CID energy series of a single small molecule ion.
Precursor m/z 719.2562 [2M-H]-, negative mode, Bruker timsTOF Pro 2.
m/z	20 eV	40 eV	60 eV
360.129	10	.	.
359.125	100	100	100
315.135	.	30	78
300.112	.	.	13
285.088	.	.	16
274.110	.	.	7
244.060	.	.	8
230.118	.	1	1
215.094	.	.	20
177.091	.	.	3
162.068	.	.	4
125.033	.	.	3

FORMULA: C18H20N2O6
SMILES: COc1cc2c(cc1OC)C(CC(=O)O)N(C(=O)c1cc(C)no1)CC2
